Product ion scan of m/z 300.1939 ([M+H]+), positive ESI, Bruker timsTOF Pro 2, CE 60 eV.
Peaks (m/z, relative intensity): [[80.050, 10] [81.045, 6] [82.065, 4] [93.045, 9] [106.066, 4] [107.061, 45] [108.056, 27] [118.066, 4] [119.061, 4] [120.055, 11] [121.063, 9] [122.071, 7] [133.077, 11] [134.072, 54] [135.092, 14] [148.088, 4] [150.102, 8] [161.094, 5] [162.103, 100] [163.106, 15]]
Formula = C15H21N7
Name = N-{[2-(pyrrolidin-1-yl)pyrimidin-5-yl]methyl}-5H,6H,7H,8H-[1,2,4]triazolo[1,5-a]pyridin-6-amine
Smiles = c1nc2n(n1)CC(NCc1cnc(N3CCCC3)nc1)CC2
